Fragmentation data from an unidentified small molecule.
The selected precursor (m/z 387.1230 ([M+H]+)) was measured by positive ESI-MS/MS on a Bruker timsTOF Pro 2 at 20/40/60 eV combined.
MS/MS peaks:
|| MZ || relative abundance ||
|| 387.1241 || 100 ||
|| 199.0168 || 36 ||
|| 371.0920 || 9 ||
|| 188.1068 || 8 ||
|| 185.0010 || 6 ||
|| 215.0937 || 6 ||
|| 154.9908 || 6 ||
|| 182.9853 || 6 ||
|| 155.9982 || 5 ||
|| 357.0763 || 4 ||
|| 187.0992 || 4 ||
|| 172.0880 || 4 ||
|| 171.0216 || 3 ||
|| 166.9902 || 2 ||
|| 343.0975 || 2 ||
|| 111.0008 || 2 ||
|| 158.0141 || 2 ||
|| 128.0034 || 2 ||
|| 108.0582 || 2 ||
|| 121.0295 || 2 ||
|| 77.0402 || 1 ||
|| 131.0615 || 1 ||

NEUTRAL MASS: 386.1146
FORMULA: C19H19ClN4O3
RDBE: 12
SMILES: COc1cc(C(=O)Nc2cc(-c3n[nH]c(C)n3)ccc2C)cc(Cl)c1OC
